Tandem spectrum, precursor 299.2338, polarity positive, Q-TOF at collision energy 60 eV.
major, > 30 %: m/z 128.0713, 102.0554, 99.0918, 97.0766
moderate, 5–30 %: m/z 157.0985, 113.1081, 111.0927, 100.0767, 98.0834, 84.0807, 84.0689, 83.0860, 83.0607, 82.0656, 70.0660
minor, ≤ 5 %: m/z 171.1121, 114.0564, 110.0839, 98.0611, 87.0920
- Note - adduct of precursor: [M+H]+
- What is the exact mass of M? 298.2256
- What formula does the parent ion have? C16H31N2O3+
- What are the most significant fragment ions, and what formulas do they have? 157.0985 C7H13N2O2+; 128.0713 C6H10NO2+; 113.1081 C6H13N2+; 102.0554 C4H8NO2+; 99.0918 C5H11N2+; 98.0834 C5H10N2+; 97.0766 C5H9N2+; 70.0660 C4H8N+
- What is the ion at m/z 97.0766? C5H9N2+
- Which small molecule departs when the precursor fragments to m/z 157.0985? C9H18O
- What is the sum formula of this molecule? C16H30N2O3
- RDBE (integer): 3
- Which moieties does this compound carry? amide; alcohol; tertiary amine; piperazine
- What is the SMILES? CC(C)(C)C(O)CN1CCN(C(=O)COCC2CC2)CC1
